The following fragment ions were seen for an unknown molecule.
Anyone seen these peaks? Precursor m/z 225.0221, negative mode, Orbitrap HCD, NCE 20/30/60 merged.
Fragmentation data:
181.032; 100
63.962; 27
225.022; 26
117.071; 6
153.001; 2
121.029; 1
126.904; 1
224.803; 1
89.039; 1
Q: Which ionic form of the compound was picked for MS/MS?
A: [M-H]-
Q: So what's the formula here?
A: C10H10O4S
Q: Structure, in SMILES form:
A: O=C(O)c1ccc2c(c1)CCCS2(=O)=O
